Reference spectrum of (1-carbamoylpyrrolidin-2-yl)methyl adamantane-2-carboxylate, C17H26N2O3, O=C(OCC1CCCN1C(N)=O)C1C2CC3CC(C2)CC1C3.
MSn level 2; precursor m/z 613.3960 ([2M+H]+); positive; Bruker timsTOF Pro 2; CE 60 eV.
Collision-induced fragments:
102.092   7 = C5H12NO+ / 127.087   75 = C6H11N2O+ / 135.117   99 = C10H15+ / 145.098   100 = C6H13N2O2+ / 149.070   6 = C8H9N2O+
